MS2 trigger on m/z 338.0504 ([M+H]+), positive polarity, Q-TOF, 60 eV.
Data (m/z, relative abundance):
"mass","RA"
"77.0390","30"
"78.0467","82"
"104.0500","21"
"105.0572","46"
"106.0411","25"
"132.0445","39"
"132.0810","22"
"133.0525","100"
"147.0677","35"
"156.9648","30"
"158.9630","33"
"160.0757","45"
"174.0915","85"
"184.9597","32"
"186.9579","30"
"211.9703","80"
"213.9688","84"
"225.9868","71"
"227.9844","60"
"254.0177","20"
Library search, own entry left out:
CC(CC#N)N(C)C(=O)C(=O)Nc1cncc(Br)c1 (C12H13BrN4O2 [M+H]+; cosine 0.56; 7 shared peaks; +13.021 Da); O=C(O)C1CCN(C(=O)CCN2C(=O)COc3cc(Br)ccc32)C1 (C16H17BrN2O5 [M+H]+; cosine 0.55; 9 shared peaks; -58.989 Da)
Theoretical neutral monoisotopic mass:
337.0426
Which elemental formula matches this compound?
C14H16BrN3O2
What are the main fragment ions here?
225.9868 C9H9BrNO+; 211.9703 C8H7BrNO+; 174.0915 C11H12NO+; 160.0757 C10H10NO+; 78.0467 C6H6+
Please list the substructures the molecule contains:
aniline nitrogen, benzene ring, aryl bromide
Report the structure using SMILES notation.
c12cc(C)c(Br)cc1N(Cc1nnc(C)o1)CC(C)O2
Compound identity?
6-bromo-2,7-dimethyl-4-[(5-methyl-1,3,4-oxadiazol-2-yl)methyl]-3,4-dihydro-2H-1,4-benzoxazine
